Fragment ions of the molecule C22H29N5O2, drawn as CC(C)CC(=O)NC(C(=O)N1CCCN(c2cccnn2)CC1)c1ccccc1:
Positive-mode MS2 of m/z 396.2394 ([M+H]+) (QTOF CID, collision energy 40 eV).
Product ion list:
79.055 22 C6H7+
106.066 903 C7H8N+
108.056 36 C5H6N3+
122.072 134 C6H8N3+
124.088 26 C6H10N3+
136.088 506 C7H10N3+
162.103 170 C9H12N3+
177.114 415 C9H13N4+
179.130 999 C9H15N4+
190.123 41 C12H16NO+
267.160 42 C16H19N4+
295.156 174 C17H19N4O+
312.181 49 C17H22N5O+
